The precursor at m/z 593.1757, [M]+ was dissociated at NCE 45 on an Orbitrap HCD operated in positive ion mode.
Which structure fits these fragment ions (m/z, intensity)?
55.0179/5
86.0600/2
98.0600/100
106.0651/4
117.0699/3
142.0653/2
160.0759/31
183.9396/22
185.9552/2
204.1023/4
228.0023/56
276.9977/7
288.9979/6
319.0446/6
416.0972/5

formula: C30H34BrN4O4+
smiles: CCC[n+]1cc(Br)cc(C(=O)N(CCC(=O)NCCOC(=O)N2CCc3ccccc3C2)c2ccccc2)c1
